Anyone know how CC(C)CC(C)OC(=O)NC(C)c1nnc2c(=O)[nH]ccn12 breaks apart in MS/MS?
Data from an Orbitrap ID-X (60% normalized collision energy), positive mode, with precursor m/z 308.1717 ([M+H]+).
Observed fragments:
44.0493,6% [C2H6N+]
82.0396,16%
88.0389,2% [C3H6NO2+]
110.0345,5%
137.0455,100% [C5H5N4O+]
